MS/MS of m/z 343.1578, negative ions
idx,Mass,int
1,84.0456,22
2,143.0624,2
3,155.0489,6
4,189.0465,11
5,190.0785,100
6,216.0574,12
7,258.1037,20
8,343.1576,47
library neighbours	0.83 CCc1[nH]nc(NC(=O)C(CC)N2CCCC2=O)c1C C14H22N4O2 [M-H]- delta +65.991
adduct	[M-H]-
neutral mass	344.1649
formula	C18H21FN4O2
precursor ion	C18H20FN4O2-
fragments	216.0574 C11H7FN3O-, 190.0785 C10H9FN3-, 189.0465 C10H6FN2O-, 84.0456 C4H6NO-
smiles	CCC(C(=O)Nc1ccc(-n2cc(C)cn2)c(F)c1)N1CCCC1=O
instrument	Bruker timsTOF Pro 2
collision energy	40 eV
ccs	191.2
